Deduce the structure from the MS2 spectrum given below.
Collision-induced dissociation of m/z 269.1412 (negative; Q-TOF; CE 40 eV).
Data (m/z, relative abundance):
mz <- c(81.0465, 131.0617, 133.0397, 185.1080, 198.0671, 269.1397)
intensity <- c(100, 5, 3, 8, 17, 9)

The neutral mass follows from [M-H]- as 269.1412 + 1.0073 = 270.1485 Da.
Candidates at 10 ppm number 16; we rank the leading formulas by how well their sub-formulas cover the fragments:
C15H18N4O +1.5 ppm, 100%
C13H23N2O2P -4.6 ppm, 94%
C14H23ClN2O -5.2 ppm, 88%
The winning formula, C15H18N4O, shows a +1.5 ppm deviation and RDBE 9.
Top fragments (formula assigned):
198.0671 C11H8N3O-, loss of pyrrolidine (C4H9N)
133.0397 C7H5N2O-, loss of C8H12N2
131.0617 C8H7N2-, loss of C7H10N2O
81.0465 C4H5N2-, loss of C11H12N2O
Structural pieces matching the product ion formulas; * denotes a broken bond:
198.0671 *c1ccccc1NC(=O)c1cc(C)n[nH]1
81.0465 *c1cc(C)n[nH]1
Output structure Cc1cc(C(=O)Nc2ccccc2N2CCCC2)[nH]n1, formula C15H18N4O.
